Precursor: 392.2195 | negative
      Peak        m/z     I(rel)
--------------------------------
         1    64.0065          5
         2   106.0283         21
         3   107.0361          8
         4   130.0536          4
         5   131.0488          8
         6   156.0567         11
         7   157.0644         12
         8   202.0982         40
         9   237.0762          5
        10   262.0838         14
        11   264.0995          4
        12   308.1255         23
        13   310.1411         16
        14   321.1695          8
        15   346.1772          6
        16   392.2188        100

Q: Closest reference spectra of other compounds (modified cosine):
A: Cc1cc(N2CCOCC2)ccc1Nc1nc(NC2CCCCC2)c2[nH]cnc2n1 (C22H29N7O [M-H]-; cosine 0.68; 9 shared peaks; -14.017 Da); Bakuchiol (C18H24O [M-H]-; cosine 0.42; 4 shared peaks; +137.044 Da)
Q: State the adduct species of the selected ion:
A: [M-H]-
Q: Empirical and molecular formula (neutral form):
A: C21H27N7O
Q: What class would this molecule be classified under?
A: Oxazinanes / Morpholines
Q: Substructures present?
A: aniline nitrogen; benzene ring; morpholine; imidazole; pyrimidine
Q: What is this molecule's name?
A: Reversine
Q: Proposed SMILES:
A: c1nc2nc(Nc3ccc(N4CCOCC4)cc3)nc(NC3CCCCC3)c2[nH]1
Q: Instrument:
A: Orbitrap ID-X, MSn scans merged into one pseudo-MS2
Q: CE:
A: NCE 20/40/60 merged
